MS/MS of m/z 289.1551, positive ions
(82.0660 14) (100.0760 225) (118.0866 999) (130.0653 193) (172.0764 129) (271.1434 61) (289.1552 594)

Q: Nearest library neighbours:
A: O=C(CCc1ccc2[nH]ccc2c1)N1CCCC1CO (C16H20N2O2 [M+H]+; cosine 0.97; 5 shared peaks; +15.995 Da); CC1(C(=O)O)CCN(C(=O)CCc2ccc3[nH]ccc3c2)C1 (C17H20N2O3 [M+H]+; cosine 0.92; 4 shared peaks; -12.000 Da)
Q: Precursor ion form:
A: [M+H]+
Q: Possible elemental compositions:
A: C7H22FN6O3P (+1.1 ppm), C16H20N2O3 (+1.5 ppm), C14H17FN6 (-7.1 ppm), C14H19F3N2O (+10.0 ppm); 20 CHNOPSFCl formulas within 10 ppm
Q: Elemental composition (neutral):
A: C16H20N2O3
Q: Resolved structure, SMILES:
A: O=C(CCc1ccc2[nH]ccc2c1)N1CC(O)CC1CO
Q: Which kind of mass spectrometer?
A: Bruker timsTOF Pro 2
Q: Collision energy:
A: 20 eV
Q: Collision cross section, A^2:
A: 160.8
